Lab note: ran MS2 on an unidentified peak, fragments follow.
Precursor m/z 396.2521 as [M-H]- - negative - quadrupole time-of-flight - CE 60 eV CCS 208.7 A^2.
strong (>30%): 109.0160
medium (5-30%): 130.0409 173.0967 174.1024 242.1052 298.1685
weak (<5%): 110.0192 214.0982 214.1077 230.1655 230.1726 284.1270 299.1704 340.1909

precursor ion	C21H30N7O-
fragments	284.1270 C13H14N7O-, 214.0982 C12H12N3O-, 109.0160 C3HN4O-
formula	C21H31N7O
rdbe	10
groups	amide, pyridine, pyrazole
smiles	Cc1nn(C(C)(C)C)c2nc(C(C)C)cc(C(=O)Nc3ncnn3C(C)(C)C)c12
